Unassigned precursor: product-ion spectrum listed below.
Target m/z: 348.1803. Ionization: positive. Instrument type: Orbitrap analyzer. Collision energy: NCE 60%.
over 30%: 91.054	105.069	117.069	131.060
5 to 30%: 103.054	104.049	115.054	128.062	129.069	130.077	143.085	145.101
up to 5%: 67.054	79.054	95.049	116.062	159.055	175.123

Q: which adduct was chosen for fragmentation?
[M+H]+
Which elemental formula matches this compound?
C20H21N5O
What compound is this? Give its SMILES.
CCC1c2ccccc2CCN1C(=O)Cc1ccc(-n2cnnn2)cc1
